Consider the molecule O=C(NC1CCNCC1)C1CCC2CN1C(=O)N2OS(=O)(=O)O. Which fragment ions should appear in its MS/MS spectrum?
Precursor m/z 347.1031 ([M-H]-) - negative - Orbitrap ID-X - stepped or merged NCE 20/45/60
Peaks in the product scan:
79.9569	583	O3S-
95.9518	709	O4S-
96.9596	188	HO4S-
347.1013	999
